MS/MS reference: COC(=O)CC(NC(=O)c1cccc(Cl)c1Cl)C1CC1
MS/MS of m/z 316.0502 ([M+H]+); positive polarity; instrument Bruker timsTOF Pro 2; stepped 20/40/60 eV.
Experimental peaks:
**High [above 30% of base peak]** 189.982 [C7H6Cl2NO+] 172.957 [C7H3Cl2O+] 144.961 [C6H3Cl2+] 127.076 [C7H11O2+] 85.065 [C5H9O+]
**Mid [5-30%]** 316.050 [C14H16Cl2NO3+] 242.014 [C11H10Cl2NO+] 95.049 [C6H7O+] 67.054 [C5H7+]
Collision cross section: 166.1
